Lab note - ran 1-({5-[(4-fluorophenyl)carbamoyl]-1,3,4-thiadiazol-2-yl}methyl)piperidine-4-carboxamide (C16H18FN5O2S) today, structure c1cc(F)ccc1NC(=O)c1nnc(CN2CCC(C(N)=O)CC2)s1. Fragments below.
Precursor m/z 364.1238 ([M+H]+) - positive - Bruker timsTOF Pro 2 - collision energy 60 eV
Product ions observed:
	141.103; 100 "C7H13N2O+"
	124.076; 6 "C7H10NO+"
	123.092; 3
	112.076; 41 "C6H10NO+"
	98.060; 65 "C5H8NO+"
	96.081; 58 "C6H10N+"
	94.065; 7 "C6H8N+"
	84.081; 9 "C5H10N+"
	81.057; 2
	79.055; 3 "C6H7+"
	70.065; 3 "C4H8N+"
	69.070; 6 "C5H9+"
